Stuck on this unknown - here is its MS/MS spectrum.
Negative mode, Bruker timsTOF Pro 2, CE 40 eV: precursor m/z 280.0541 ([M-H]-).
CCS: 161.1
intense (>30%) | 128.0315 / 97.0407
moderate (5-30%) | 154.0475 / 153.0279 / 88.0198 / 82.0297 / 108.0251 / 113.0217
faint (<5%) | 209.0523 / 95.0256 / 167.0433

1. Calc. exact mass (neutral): 281.0612
2. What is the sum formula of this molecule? C12H9F2N3O3
3. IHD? 9
4. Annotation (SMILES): Cc1cc(NC(=O)C(=O)Nc2ccc(F)c(F)c2)no1
